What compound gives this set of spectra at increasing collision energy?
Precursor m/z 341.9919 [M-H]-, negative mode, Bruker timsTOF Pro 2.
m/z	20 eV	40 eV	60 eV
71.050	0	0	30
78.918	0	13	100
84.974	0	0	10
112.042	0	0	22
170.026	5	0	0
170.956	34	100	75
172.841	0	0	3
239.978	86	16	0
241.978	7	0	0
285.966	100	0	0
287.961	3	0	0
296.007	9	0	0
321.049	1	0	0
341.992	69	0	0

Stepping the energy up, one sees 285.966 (C9H9BrN3OS-) lose its lead to 78.918 (Br-).
Question: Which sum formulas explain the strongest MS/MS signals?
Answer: 285.966 C9H9BrN3OS-; 239.978 C8H7BrN3O-; 170.956 C5H4BrN2-; 112.042 C5H6NO2-; 78.918 Br-; 71.050 C4H7O-
Question: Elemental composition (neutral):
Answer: C12H14BrN3O2S
Question: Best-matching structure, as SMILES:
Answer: CCC(=O)N1CSCC1C(=O)Nc1ccc(Br)cn1
